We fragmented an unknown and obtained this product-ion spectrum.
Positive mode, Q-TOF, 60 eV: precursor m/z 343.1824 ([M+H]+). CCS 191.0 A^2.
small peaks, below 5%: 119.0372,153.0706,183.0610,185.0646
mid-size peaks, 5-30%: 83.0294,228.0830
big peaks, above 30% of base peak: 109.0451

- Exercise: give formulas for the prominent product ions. 228.0830 C14H11FNO+, 109.0451 C7H6F+
- The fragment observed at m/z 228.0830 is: C14H11FNO+
- Telltale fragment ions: 109.0451 = fluorobenzyl
- Anyone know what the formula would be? C20H23FN2O2
- How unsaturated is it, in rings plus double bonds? 10
- Molecular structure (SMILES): O=C(c1ccc(NCc2cccc(F)c2)cc1)N1CCC(CO)CC1
